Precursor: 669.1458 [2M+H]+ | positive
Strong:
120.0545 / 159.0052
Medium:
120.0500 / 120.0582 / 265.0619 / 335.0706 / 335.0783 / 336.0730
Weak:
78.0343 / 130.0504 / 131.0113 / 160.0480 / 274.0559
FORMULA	C15H9F3N4O2
GROUPS	amide, benzene ring, pyridine, aryl fluoride
SMILES	O=C(NCc1nc(-c2ccccn2)no1)c1cc(F)c(F)c(F)c1
INSTRUMENT	Bruker timsTOF Pro 2
COLLISION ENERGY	60 eV
